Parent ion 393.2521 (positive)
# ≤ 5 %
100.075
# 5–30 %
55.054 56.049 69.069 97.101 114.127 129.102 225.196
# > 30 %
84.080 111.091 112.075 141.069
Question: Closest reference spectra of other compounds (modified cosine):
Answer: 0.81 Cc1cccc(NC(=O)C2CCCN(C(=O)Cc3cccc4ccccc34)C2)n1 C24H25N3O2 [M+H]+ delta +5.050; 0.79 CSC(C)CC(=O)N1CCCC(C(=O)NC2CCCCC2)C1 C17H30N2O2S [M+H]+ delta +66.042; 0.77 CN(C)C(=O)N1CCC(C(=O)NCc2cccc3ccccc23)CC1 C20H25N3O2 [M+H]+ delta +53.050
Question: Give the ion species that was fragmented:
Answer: [M+H]+
Question: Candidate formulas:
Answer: C23H31F3N2 (+2.3 ppm), C21H28N8 (+2.9 ppm), C25H32N2O2 (-4.0 ppm); 18 CHNOPSFCl formulas within 5 ppm
Question: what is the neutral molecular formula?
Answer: C25H32N2O2
Question: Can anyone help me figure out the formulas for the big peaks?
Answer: 225.196 C13H25N2O+, 141.069 C11H9+, 129.102 C6H13N2O+, 114.127 C7H16N+, 112.075 C6H10NO+, 111.091 C6H11N2+, 84.080 C5H10N+, 55.054 C4H7+
Question: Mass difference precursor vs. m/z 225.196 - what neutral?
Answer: C12H8O
Question: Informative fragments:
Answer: 84.080 = tetrahydropyridinium (piperidine type)
Question: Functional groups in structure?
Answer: amide, benzene ring, piperidine
Question: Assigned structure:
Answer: c1ccc(CC(=O)N2CCCC(C(=O)NC3CCCCCC3)C2)c2ccccc12
Question: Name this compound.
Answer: N-CYCLOHEPTYL-1-[2-(NAPHTHALEN-1-YL)ACETYL]PIPERIDINE-3-CARBOXAMIDE
Question: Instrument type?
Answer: Orbitrap ID-X
Question: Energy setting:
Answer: NCE 60%
